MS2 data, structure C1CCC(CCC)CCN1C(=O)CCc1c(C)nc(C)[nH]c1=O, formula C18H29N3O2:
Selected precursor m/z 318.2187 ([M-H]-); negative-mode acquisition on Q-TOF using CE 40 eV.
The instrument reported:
135.0556; 153 "C7H7N2O-" | 136.0633; 322 "C7H8N2O-" | 149.0718; 729 "C8H9N2O-" | 162.0432; 311 "C8H6N2O2-" |
175.0494; 79 "C9H7N2O2-" | 177.0668; 1000 "C9H9N2O2-" | 318.2149; 46 "C18H28N3O2-"
